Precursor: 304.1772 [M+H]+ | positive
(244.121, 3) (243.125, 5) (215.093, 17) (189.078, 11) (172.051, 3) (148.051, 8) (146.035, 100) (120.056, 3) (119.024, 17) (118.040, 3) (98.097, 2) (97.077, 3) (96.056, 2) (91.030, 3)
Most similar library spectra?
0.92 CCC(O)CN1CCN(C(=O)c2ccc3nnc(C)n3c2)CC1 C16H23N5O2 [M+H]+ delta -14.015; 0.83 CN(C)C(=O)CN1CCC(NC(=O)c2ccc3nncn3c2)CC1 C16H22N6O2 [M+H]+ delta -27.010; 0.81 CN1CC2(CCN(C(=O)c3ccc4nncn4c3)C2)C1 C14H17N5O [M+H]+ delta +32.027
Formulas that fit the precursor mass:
C15H21N5O2 (+1.3 ppm), C10H21F4N5O (+5.6 ppm), C12H25N5O2S (-9.8 ppm); 14 CHNOPSFCl formulas within 10 ppm
Assigned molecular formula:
C15H21N5O2
Which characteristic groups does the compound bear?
amide, alcohol, tertiary amine, pyridine, piperazine
What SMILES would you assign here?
C1CN(CC(O)CC)CCN1C(=O)c1ccc2nncn2c1
Instrument:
Bruker timsTOF Pro 2
CE:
40 eV
CCS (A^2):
182.4
